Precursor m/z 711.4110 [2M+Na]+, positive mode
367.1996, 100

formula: C20H28N2O3
precursor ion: C40H56N4NaO6+
instrument: Bruker timsTOF Pro 2
collision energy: 40 eV
ccs: 265.9
